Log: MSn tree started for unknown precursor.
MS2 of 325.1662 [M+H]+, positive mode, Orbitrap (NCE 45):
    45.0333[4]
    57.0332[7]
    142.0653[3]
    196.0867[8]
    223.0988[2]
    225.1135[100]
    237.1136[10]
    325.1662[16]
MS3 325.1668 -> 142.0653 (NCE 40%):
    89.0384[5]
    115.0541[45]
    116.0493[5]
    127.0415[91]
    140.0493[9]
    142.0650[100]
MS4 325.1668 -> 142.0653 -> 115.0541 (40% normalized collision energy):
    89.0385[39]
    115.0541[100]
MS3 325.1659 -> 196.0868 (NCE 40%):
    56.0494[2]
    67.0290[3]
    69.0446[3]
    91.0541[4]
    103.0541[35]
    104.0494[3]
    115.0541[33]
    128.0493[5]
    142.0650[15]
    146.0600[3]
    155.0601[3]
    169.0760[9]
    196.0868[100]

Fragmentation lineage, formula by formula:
C18H21N4O2+ -(C6H11NO2)-> C12H10N3+
From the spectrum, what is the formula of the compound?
C18H20N4O2
Putative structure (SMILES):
N(C)(CC1COCCO1)c1cc(-c2ccccc2)nc2ccnn12
